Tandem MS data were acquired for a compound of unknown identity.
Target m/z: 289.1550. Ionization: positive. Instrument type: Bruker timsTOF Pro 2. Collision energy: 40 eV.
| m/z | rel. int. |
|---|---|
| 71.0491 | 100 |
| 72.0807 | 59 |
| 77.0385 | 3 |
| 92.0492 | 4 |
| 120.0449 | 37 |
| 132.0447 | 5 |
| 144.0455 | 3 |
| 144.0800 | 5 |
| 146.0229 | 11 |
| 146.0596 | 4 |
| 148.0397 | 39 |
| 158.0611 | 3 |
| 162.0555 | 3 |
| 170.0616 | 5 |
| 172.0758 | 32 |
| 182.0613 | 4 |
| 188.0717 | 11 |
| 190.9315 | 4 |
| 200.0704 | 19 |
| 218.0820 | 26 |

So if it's [M+H]+, the molecule itself is 289.1550 - 1.0073 = 288.1477 Da.
20 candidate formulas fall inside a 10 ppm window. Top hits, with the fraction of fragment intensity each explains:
C16H20N2O3 +1.1 ppm, 98%
C10H21N6O2P +4.7 ppm, 84%
C9H17FN8O2 +6.5 ppm, 86%
Fragment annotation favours C16H20N2O3, with a +1.1 ppm error and RDBE of 8.
Main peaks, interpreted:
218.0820 C12H12NO3+, loss of pyrrolidine (C4H9N)
200.0704 C12H10NO2+, loss of C4H11NO
188.0717 C11H10NO2+, loss of C5H11NO
172.0758 C11H10NO+, loss of C5H11NO2
148.0397 C8H6NO2+, loss of C8H15NO
146.0229 C8H4NO2+, loss of C8H17NO
120.0449 C7H6NO+, loss of C9H15NO2
72.0807 C4H10N+, loss of C12H11NO3
71.0491 C4H7O+, loss of C12H14N2O2
Fragment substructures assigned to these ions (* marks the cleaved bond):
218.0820 *C(=O)c1ccccc1NC(=O)C1CCCO1
188.0717 *c1ccccc1NC(=O)C1CCCO1
172.0758 *c1ccccc1C(=O)N1CCCC1
148.0397 *C(=O)Nc1ccccc1C(*)=O
The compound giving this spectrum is N-[2-(pyrrolidine-1-carbonyl)phenyl]oxolane-2-carboxamide, C16H20N2O3, SMILES O=C(Nc1ccccc1C(=O)N1CCCC1)C1CCCO1.
Stereochemistry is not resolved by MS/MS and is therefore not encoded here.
